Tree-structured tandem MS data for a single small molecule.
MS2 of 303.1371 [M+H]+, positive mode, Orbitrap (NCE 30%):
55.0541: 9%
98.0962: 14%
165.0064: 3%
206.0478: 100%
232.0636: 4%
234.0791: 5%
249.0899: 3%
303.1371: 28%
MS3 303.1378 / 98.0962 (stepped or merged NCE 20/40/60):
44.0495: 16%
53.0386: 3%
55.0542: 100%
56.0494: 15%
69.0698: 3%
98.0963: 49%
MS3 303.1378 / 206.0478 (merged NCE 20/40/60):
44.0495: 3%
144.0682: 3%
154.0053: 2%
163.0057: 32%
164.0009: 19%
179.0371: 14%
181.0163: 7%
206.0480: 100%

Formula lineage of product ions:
C16H20ClN4+, minus C10H8ClN3 gives C6H12N+
C16H20ClN4+, minus C6H11N gives C10H9ClN3+
Question: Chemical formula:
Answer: C16H19ClN4
Question: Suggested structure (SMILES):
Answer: Clc1ccc2nc(N3CCN(C4CCC4)CC3)cnc2c1
